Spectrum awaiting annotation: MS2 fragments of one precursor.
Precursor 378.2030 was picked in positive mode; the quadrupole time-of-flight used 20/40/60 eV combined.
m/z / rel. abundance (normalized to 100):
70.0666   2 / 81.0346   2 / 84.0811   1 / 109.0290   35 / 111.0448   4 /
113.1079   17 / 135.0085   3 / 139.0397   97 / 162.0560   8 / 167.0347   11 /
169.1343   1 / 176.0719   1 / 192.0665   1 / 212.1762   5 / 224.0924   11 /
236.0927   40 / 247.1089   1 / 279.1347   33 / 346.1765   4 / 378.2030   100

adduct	[M+H]+
precursor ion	C19H28N3O5+
formula	C19H27N3O5
rdbe	8
groups	ester; amide; methoxy; tertiary amine; pyrrolidine; furan
name	methyl 2-(3-{4-[2-oxo-2-(pyrrolidin-1-yl)ethyl]-1,4-diazepane-1-carbonyl}furan-2-yl)acetate
smiles	COC(=O)Cc1occc1C(=O)N1CCCN(CC(=O)N2CCCC2)CC1
